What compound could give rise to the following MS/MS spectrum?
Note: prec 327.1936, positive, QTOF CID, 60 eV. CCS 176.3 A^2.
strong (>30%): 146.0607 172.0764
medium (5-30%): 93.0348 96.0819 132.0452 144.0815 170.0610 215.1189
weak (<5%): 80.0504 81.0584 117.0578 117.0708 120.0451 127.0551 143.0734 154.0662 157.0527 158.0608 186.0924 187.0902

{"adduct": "[M+H]+", "formula": "C17H22N6O", "smiles": "CCCn1nnnc1CN1CCCC(c2nc3ccccc3o2)C1"}
